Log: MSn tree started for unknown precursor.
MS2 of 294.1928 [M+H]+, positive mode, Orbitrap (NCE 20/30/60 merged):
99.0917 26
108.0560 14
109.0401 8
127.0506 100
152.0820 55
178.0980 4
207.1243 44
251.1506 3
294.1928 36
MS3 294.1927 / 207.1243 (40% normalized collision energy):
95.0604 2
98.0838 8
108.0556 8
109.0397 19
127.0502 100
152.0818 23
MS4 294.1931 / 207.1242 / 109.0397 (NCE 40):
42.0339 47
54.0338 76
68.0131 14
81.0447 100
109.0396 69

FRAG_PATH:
C14H24N5O2+, minus C4H9NO gives C10H15N4O+, minus C5H10N2 gives C5H5N2O+
State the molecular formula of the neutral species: C14H23N5O2. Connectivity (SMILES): CC(C)NC(=O)CN1CCN(C(=O)c2cn(C)cn2)CC1.
